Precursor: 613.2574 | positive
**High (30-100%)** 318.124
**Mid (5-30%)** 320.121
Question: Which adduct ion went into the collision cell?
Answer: [2M+Na]+
Question: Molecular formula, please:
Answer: C16H22ClNO2
Question: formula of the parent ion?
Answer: C32H44Cl2N2NaO4+
Question: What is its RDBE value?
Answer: 6
Question: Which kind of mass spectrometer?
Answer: Bruker timsTOF Pro 2
Question: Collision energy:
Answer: 20 eV
Question: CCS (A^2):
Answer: 230.3
